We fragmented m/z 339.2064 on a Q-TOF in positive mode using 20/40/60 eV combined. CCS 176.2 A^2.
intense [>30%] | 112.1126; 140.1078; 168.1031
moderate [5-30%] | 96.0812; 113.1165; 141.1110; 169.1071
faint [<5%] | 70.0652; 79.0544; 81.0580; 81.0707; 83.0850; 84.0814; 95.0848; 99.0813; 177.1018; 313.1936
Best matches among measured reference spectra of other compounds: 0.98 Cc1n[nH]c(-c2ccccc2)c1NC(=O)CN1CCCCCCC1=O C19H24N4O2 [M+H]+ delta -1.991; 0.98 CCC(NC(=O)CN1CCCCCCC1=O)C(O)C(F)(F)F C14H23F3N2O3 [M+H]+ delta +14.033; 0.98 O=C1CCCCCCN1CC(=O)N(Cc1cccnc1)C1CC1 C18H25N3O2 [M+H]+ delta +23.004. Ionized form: [M+H]+. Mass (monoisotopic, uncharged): 338.1994. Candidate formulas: C21H26N2O2 (-0.9 ppm), C18H30ClF3 (+0.9 ppm), C16H26F4N2O (+2.9 ppm); 28 CHNOPSFCl formulas within 10 ppm. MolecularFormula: C21H26N2O2. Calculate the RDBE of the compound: 10. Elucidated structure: O=C(CN1CCCCCCC1=O)NCCc1ccc2ccccc2c1.
